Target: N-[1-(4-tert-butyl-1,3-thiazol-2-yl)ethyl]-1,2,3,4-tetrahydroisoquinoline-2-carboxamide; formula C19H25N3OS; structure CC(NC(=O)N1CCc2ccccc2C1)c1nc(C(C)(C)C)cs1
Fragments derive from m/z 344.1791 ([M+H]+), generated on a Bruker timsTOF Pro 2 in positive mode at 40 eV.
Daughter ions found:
134.097	5	C9H12N+
142.066	8	C10H8N+
152.054	3	C8H10NS+
153.061	8	C8H11NS+
160.076	6	C10H10NO+
168.085	100	C9H14NS+
211.091	4	C10H15N2OS+
